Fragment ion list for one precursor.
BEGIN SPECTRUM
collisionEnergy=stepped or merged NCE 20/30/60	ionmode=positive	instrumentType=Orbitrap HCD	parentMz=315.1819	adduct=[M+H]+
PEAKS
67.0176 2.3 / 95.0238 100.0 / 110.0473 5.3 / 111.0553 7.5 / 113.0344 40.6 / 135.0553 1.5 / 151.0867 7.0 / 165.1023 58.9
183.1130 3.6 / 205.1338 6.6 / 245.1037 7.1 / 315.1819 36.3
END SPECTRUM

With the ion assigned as [M+H]+, the free molecule has mass 315.1819 - 1.0073 = 314.1746.
Got 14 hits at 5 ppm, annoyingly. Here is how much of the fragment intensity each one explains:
C8H24FN8O2P +0.8 ppm, 34%
C17H22N4O2 +1.1 ppm, 100%
C14H23FN4O3 -2.5 ppm, 97%
C15H27N2O3P -4.2 ppm, 97%
C16H27ClN2O2 -4.7 ppm, 94%
Candidate C17H22N4O2 preferred (+1.1 ppm, RDBE 9); candidates such as C14H23FN4O3 achieve the same coverage only with more heteroatom kinds.
Major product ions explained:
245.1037 C12H13N4O2+, loss of C5H10
205.1338 C12H17N2O+, loss of C5H6N2O
165.1023 C9H13N2O+, loss of C8H10N2O
151.0867 C8H11N2O+, loss of C9H12N2O
110.0473 C5H6N2O+, loss of C12H17N2O
95.0238 C4H3N2O+, loss of C13H20N2O
Our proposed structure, CCC(CC)n1nccc1C(=O)N1CC(C)Oc2ncccc21, matches the formula C17H22N4O2.
